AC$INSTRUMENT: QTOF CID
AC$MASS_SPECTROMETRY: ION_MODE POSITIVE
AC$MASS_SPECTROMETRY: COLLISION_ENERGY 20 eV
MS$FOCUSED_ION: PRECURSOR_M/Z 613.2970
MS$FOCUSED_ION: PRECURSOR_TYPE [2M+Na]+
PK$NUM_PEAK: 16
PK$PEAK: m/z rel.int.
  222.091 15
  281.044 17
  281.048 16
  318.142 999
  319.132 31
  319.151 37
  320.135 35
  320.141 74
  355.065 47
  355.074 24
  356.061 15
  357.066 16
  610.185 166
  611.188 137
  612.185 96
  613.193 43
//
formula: C14H21N3O4
fragments: 318.142 C14H21N3NaO4+
